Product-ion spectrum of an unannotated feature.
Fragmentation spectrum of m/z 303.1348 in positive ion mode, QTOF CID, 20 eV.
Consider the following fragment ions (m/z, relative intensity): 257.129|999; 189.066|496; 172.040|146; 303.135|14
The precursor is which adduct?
[M+H]+
Which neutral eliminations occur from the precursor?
CH2O2 (formic acid (or H2O + CO)) to 257.129
What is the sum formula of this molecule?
C16H18N2O4
Inferred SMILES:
CC(C)(C)C(NC(=O)c1coc(-c2ccccc2)n1)C(=O)O
